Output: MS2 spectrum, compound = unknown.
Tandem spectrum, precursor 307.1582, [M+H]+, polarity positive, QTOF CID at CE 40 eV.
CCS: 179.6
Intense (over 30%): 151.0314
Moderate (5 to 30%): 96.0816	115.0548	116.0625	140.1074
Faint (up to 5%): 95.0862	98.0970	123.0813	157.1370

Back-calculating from [M+H]+, 307.1582 - 1.0073 yields a neutral mass of 306.1509 Da.
Mass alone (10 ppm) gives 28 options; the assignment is C17H23ClN2O, error +3.4 ppm, RDBE 7.
Subformula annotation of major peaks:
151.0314 C9H8Cl+, loss of C8H16N2O
140.1074 C8H14NO+, loss of C9H10ClN
116.0625 C9H8+, loss of C8H16ClN2O
115.0548 C9H7+, loss of C8H17ClN2O
96.0816 C6H10N+, loss of C11H14ClNO
Rough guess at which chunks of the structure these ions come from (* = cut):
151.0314 *C1CCc2cc(Cl)ccc21
140.1074 *C(=O)CC1CCCNCC1
116.0625 *c1ccc2c(c1)CCC2*
115.0548 *c1ccc2c(c1)CCC2*
Result: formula C17H23ClN2O, SMILES O=C(CC1CCCNCC1)NC1CCc2cc(Cl)ccc21
